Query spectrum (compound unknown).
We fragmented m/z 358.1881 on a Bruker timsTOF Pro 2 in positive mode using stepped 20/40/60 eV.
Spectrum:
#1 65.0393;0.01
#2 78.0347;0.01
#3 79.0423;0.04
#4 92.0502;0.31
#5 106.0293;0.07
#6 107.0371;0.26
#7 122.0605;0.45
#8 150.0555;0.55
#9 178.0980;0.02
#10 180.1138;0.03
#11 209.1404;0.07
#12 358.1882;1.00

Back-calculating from [M+H]+, 358.1881 - 1.0073 yields a neutral mass of 357.1808 Da.
Of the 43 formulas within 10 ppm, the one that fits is C18H23N5O3 (+2.1 ppm, RDBE 10).
Fragment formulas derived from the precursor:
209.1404 C10H17N4O+, loss of C8H7NO2
150.0555 C8H8NO2+, loss of C10H16N4O
122.0605 C7H8NO+, loss of C11H16N4O2
106.0293 C6H4NO+, loss of C12H20N4O2
92.0502 C6H6N+, loss of C12H18N4O3
Proposed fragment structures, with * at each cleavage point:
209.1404 *N1CCC(c2cc(O)nc(N(C)C)n2)C1
150.0555 *C(=O)c1cncc(OC)c1C
122.0605 *c1cncc(OC)c1C
92.0502 *c1cncc(*)c1C
Output: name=2-(dimethylamino)-6-[1-(5-methoxy-4-methylpyridine-3-carbonyl)pyrrolidin-3-yl]pyrimidin-4-ol; formula=C18H23N5O3; smiles=COc1cncc(C(=O)N2CCC(c3cc(O)nc(N(C)C)n3)C2)c1C
Any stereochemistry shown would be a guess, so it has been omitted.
